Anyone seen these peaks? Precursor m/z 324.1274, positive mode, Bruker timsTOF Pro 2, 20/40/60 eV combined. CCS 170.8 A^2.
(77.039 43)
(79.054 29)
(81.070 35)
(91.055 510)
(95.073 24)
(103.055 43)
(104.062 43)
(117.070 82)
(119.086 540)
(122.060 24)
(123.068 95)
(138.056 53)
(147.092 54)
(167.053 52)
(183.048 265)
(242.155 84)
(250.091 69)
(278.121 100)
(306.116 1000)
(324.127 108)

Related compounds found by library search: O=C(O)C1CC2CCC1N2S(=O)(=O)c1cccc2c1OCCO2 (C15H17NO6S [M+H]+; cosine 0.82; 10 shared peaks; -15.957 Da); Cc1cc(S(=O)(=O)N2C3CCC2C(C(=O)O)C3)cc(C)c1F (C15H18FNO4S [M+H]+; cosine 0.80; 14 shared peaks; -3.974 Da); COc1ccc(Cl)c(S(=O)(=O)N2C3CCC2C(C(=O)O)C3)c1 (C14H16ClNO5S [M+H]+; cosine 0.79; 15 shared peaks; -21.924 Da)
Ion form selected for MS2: [M+H]+
Mass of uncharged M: 323.1191
Which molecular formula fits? C16H21NO4S
MS2 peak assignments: 306.116 C16H20NO3S+, 119.086 C9H11+, 91.055 C7H7+
Which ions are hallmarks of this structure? 91.055 = benzyl/tropylium, 77.039 = phenyl
Substructures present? carboxylic acid, sulfonamide, benzene ring, pyrrolidine
SMILES: CC(C)c1cccc(S(=O)(=O)N2C3CCC2C(C(=O)O)C3)c1
